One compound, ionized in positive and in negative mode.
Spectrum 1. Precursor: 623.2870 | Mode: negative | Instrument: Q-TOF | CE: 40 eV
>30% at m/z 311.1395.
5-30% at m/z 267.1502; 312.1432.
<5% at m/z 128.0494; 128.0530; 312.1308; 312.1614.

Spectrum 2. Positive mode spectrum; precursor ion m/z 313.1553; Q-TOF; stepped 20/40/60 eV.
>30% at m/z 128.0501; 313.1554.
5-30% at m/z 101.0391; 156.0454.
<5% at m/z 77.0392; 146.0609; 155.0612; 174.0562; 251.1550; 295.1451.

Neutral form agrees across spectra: 312.1471 from 623.2870 as [2M-H]-; 312.1480 from 313.1553 as [M+H]+.
1. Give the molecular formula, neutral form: C18H20N2O3
2. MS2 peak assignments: from the [M+H]+ precursor, 295.1451 C18H19N2O2+, 156.0454 C10H6NO+, 155.0612 C10H7N2+, 128.0501 C9H6N+
3. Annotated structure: O=C(O)CCC1CCCCN1C(=O)c1nccc2ccccc12
4. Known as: 3-[1-(isoquinoline-1-carbonyl)piperidin-2-yl]propanoic acid
